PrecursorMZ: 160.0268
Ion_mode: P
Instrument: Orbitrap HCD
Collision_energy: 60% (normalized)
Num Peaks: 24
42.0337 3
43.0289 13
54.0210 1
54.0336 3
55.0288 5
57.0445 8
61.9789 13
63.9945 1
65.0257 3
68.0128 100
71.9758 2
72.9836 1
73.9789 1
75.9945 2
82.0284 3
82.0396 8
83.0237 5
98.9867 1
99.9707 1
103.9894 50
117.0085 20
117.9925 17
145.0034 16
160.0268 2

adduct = [M+H]+
formula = C5H6ClN3O
neutral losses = CH3 (a methyl radical) to 145.0034
smiles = COc1cc(Cl)nnc1N
